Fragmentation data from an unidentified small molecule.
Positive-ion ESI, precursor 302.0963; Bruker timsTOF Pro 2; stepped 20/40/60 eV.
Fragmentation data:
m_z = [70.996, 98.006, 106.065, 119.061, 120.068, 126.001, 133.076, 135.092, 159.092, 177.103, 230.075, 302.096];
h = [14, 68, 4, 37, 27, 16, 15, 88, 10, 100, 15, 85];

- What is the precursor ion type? [M+H]+
- What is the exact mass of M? 301.0885
- Which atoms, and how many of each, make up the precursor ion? C15H16N3O2S+
- Precursor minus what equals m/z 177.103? C5H3NOS
- What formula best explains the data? C15H15N3O2S
- Degree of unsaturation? 10
- Top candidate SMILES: CN1C(=O)CCN(C(=O)Cc2cscn2)c2ccccc21
